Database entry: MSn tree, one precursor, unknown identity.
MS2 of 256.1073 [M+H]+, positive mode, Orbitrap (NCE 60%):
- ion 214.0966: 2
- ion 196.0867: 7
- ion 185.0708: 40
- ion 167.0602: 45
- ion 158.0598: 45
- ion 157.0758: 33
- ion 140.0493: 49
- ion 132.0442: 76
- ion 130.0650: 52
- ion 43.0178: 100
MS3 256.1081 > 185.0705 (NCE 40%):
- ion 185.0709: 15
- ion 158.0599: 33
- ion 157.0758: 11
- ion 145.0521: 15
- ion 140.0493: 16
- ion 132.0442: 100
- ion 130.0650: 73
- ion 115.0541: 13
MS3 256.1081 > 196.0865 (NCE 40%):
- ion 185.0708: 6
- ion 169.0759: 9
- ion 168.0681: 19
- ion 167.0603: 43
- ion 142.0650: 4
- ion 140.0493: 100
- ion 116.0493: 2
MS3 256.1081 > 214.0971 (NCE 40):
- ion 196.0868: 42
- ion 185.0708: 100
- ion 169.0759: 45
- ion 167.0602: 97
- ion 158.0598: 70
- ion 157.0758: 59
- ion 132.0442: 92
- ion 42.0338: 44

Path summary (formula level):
C14H14N3O2+ -(C3H5NO)-> C11H9N2O+
C14H14N3O2+ -(C2H4O2)-> C12H10N3+
C14H14N3O2+ -(C2H2O)-> C12H12N3O+
formula	C14H13N3O2
smiles	CC(=O)N1CC(C#N)C2(C1)C(=O)Nc1ccccc12
